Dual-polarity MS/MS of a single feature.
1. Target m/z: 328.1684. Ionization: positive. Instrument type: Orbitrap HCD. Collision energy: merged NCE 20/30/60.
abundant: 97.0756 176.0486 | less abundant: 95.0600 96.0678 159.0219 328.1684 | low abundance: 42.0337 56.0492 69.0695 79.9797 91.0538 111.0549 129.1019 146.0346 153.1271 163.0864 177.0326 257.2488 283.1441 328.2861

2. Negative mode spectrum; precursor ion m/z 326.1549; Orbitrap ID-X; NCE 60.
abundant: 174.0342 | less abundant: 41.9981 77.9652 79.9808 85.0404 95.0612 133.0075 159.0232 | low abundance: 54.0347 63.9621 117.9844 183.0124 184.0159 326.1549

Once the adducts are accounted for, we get 327.1611 from 328.1684 as [M+H]+; 327.1622 from 326.1549 as [M-H]-.
Q: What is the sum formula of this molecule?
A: C15H25N3O3S
Q: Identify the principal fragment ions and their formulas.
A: from the [M-H]- precursor, 174.0342 C5H8N3O2S-, 159.0232 C5H7N2O2S-, 95.0612 C5H7N2-, 77.9652 NO2S-, 41.9981 CNO-
Q: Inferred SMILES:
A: Cc1nn(C)cc1S(=O)(=O)NC(=O)CC1CCC(C)(C)CC1
